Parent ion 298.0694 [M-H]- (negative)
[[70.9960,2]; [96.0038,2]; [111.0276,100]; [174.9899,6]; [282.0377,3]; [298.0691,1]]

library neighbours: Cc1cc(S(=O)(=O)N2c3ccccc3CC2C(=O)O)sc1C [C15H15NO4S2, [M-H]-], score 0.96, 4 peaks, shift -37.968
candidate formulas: C12H17N3O2S2 (+1.5 ppm), C14H15F2NO2S (-8.3 ppm), C16H13NO5 (-9.0 ppm); 46 CHNOPSFCl formulas within 10 ppm
formula: C12H17N3O2S2
fragments: 174.9899 C6H7O2S2-, 111.0276 C6H7S-
groups: sulfonamide, thiophene, pyrazole
smiles: Cc1cc(S(=O)(=O)Nc2cc(C(C)C)n[nH]2)sc1C
instrument: Bruker timsTOF Pro 2
collision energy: 40 eV
ccs: 170.5
